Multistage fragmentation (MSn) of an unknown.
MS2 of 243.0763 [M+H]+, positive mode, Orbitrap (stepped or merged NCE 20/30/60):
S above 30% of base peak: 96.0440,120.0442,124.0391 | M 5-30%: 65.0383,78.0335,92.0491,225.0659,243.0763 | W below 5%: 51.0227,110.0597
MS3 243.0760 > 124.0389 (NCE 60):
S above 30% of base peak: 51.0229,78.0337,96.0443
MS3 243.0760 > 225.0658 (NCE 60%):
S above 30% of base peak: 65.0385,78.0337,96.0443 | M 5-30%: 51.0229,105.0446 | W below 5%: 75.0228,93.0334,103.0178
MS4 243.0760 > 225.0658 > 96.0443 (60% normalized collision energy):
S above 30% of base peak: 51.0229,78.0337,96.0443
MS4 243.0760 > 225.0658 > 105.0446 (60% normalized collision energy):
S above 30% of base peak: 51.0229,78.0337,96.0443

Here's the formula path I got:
C13H11N2O3+ -(H2O)-> C13H9N2O2+ -(C7H4O2)-> C6H5N2+
Q: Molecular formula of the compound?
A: C13H10N2O3
Q: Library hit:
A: 4-(pyridine-2-amido)benzoic acid
Q: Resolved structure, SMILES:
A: O=C(O)c1ccc(NC(=O)c2ccccn2)cc1
